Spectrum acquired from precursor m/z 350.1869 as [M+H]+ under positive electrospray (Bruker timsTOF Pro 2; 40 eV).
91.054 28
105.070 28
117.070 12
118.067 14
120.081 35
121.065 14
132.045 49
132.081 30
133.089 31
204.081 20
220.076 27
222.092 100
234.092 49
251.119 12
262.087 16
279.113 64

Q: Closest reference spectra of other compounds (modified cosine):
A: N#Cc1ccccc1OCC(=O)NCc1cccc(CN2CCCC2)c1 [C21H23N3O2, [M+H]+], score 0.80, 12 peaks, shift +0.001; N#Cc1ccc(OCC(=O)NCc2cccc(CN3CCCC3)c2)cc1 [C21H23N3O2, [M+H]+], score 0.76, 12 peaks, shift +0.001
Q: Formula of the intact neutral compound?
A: C21H23N3O2
Q: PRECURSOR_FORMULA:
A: C21H24N3O2+
Q: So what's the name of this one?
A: 2-(3-cyanophenoxy)-N-({3-[(pyrrolidin-1-yl)methyl]phenyl}methyl)acetamide
Q: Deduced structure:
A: N#Cc1cccc(OCC(=O)NCc2cccc(CN3CCCC3)c2)c1
